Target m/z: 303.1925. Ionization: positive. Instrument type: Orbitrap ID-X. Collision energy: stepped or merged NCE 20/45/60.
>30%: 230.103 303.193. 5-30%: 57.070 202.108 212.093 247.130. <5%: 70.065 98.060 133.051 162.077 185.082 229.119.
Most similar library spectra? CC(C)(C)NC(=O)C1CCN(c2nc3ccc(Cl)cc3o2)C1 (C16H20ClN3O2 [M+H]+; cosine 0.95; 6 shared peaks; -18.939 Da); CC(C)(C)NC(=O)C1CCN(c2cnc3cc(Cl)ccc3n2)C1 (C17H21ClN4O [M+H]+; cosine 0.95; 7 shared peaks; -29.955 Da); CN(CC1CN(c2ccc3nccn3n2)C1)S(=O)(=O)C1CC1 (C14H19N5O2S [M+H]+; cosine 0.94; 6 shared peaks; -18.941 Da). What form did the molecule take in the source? [M+H]+. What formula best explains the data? C15H22N6O. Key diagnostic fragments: 57.070 = butyl cation. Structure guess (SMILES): Cn1ncc2c(N3CCC(C(=O)NC(C)(C)C)C3)ncnc21. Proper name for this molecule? N-tert-butyl-1-{1-methyl-1H-pyrazolo[3,4-d]pyrimidin-4-yl}pyrrolidine-3-carboxamide.
